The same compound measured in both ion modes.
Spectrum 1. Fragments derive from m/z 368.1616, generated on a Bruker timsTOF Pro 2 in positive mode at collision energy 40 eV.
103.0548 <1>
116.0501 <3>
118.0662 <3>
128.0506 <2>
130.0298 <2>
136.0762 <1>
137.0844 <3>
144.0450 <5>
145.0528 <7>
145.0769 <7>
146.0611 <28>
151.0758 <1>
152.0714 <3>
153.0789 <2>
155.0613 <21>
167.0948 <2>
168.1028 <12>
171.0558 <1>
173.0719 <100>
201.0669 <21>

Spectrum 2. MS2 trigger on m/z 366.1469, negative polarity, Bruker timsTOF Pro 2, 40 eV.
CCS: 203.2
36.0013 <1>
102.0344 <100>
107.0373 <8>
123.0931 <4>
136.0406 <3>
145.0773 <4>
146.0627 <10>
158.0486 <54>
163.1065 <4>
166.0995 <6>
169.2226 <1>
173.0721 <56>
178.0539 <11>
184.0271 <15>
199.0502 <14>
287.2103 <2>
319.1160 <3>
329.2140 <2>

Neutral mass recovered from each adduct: 367.1543 from 368.1616 as [M+H]+; 367.1542 from 366.1469 as [M-H]-.
Formula	C20H21N3O4
Fragments	from the [M-H]- precursor, 199.0502 C11H7N2O2-; 184.0271 C10H4N2O2-; 173.0721 C10H9N2O-; 158.0486 C9H6N2O-; 102.0344 C7H4N-
Smiles	COc1cc(C)c(NC(=O)Cc2nn(C)c(=O)c3ccccc23)cc1OC
